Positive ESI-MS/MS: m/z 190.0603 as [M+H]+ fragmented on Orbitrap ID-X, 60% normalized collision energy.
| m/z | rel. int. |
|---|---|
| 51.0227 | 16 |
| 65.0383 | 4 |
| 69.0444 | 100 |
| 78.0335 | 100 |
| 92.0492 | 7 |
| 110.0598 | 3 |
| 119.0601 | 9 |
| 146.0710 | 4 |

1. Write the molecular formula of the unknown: C9H7N3O2
2. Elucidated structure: O=C(O)c1cc(-n2ccnc2)ccn1
